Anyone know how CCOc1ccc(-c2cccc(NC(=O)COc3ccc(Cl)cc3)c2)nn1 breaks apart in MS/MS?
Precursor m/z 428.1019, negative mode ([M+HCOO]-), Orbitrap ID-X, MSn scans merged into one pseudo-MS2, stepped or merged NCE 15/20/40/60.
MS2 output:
# +++ > 30 %
126.9955, 324.0907, 382.0963
# ++ 5–30 %
187.0513, 215.0825, 226.0429, 296.0595
# + ≤ 5 %
126.0117, 130.0426, 158.0375, 239.0507, 255.0774, 266.0378, 267.0455
